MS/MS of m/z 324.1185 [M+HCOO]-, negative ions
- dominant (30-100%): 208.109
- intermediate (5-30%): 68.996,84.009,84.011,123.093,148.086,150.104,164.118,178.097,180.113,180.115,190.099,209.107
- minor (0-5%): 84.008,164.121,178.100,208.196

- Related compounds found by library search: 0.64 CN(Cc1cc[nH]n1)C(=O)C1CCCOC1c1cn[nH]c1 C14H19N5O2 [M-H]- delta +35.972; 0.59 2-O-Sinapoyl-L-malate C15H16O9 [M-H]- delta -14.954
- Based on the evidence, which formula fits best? C11H16F3N3O2
- What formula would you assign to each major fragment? 208.109 C10H14N3O2-; 180.113 C9H14N3O-; 164.118 C9H14N3-; 123.093 C7H11N2-; 84.009 C3H2NO2-
- Any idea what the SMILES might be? CC(C)Cc1cc(C(=O)NCC(O)C(F)(F)F)[nH]n1
- Which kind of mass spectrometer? Bruker timsTOF Pro 2
- CE: 40 eV
- CCS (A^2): 172.9
